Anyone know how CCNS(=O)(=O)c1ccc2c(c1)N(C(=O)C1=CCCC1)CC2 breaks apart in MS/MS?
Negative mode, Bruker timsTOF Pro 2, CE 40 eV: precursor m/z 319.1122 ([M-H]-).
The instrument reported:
225.070(100) [C10H13N2O2S-];
181.020(85) [C8H7NO2S-];
108.013(62) [C2H6NO2S-];
117.058(41) [C8H7N-];
183.068(14) [C12H9NO-];
180.012(8) [C8H6NO2S-];
64.971(4) [HO2S-];
115.042(3)
Collision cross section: 175.7
